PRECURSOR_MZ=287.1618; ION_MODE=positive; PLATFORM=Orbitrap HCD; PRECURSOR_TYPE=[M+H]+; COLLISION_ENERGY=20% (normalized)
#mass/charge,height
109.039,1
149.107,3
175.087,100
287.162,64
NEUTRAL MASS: 286.1542
FORMULA: C14H18N6O
PRECURSOR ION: C14H19N6O+
SMILES: Cn1ncc(CNC(=O)c2ccc(N3CCCC3)nc2)n1
